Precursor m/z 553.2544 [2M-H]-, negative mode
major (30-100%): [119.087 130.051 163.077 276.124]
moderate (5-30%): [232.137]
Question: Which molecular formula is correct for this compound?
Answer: C15H19NO4
Question: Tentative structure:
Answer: CCC(C(=O)N1CCOCC1C(=O)O)c1ccccc1
Question: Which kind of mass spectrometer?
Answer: Bruker timsTOF Pro 2
Question: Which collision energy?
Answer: 40 eV
Question: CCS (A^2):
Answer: 229.0
